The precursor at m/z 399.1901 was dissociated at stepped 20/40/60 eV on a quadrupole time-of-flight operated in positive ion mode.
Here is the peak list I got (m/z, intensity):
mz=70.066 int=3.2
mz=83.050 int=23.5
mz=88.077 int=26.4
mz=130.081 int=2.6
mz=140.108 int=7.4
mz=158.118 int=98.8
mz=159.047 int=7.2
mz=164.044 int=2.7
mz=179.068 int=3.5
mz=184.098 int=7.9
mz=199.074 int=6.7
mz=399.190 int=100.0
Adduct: [M+H]+
Formula: C20H25F3N2O3
Smiles: c1c(C2CC(NC(=O)N3CC(C)OC4(CCOC4)C3)C2)cccc1C(F)(F)F
